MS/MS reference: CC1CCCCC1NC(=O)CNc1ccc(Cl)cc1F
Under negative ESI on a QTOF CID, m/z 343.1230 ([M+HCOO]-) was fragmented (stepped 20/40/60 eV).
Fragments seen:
M/Z  abundance (%)  assignment
297.1173  100  C15H19ClFN2O-
277.1118  90  C15H18ClN2O-
180.0095  21
179.0002  10  C8H4ClN2O-
111.0016  8
151.0055  5  C7H4ClN2-
128.9889  5
247.1005  4  C14H16ClN2-
138.0080  2
179.0068  2
122.0420  2  C7H5FN-
278.1210  2
154.0039  2
CCS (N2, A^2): 179.6
